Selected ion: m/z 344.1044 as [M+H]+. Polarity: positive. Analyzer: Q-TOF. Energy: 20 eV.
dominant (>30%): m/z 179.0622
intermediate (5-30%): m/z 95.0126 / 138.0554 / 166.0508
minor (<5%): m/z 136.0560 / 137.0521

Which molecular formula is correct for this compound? C17H14FN3O4
Annotated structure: CC(NC(=O)c1ccoc1)C(=O)Nc1cc(-c2ccccc2F)no1
